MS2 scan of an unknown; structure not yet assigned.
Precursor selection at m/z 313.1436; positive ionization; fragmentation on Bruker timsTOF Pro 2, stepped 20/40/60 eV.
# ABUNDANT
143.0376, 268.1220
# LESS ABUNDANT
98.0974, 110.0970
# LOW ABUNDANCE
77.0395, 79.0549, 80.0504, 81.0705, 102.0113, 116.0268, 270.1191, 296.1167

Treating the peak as [M+H]+ leaves a neutral of 313.1436 - 1.0073 = 312.1363 Da.
10 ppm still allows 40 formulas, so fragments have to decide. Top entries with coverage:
C12H20N6O2S -1.7 ppm, 99%
C9H18F2N6O4 +1.8 ppm, 99%
C14H21ClN4O2 +3.3 ppm, 99%
C15H16N6O2 +9.1 ppm, 99%
Equal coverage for C14H21ClN4O2 and C15H16N6O2 in the MS/MS; the formula we report is C14H21ClN4O2 (+3.3 ppm, RDBE 6).
Peak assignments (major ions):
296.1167 C14H19ClN3O2+, loss of ammonia (H3N)
268.1220 C13H19ClN3O+, loss of formamide (or NH3 + CO) (CH3NO)
143.0376 C6H8ClN2+, loss of C8H14N2O2
110.0970 C7H12N+, loss of C7H10ClN3O2
98.0974 C6H12N+, loss of C8H10ClN3O2
81.0705 C6H9+, loss of C8H13ClN4O2
Substructure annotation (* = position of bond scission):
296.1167 *C(=O)C1(NC(=O)Cn2nc(C)c(Cl)c2C)CCCCC1
268.1220 *C1(NC(=O)Cn2nc(C)c(Cl)c2C)CCCCC1
143.0376 *Cn1nc(C)c(Cl)c1C
98.0974 *NC1(*)CCCCC1
Best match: Cc1nn(CC(=O)NC2(C(N)=O)CCCCC2)c(C)c1Cl [C14H21ClN4O2]
